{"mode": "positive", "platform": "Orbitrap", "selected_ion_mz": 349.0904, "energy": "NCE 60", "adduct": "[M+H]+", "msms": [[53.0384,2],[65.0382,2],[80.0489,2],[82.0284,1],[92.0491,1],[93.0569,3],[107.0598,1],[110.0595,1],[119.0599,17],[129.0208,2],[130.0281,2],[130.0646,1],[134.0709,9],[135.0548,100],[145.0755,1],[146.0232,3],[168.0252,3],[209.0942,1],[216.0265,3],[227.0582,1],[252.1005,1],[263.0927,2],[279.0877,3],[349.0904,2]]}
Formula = C16H11F3N4O2
Smiles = Cc1ccc(-c2noc(-c3ccccc3NC(=O)C(F)(F)F)n2)cn1
